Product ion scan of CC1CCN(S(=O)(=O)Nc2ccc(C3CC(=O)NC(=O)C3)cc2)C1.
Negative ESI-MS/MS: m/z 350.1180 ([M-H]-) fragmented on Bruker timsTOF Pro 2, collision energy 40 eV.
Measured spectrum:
116.051	3 "C8H6N-"
117.058	54 "C8H7N-"
143.037	5
160.064	24 "C9H8N2O-"
201.067	20 "C11H9N2O2-"
202.075	100 "C11H10N2O2-"
265.101	9 "C13H17N2O2S-"
308.108	9 "C14H18N3O3S-"
350.120	10 "C16H20N3O4S-"
CCS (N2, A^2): 187.3
